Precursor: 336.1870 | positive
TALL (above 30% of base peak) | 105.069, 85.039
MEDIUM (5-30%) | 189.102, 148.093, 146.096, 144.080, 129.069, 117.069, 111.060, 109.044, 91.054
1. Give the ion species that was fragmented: [M+H]+
2. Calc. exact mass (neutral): 335.1809
3. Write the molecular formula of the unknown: C18H23F2N3O
4. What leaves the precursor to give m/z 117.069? C9H15F2N3O
5. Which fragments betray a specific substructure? 91.054 = benzyl/tropylium
6. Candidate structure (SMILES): C12(CCN(C(=O)NCC3Cc4ccccc4CN3)CC1)CC2(F)F
7. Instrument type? Orbitrap ID-X
8. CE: NCE 60
